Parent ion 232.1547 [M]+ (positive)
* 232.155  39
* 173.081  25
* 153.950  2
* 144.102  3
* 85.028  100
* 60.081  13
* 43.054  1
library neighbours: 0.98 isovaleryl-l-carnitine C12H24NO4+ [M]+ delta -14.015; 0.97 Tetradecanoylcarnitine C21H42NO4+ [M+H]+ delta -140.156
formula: C11H22NO4+
fragments: 173.081 C8H13O4+, 85.028 C4H5O2+, 60.081 C3H10N+
class: Lipids and lipid-like molecules > Fatty Acyls > Fatty acid esters
smiles: CC(C)C(=O)OC(CC(=O)O)C[N+](C)(C)C
name: Isobutyryl-L-carnitine
instrument: Orbitrap ID-X
collision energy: NCE 20
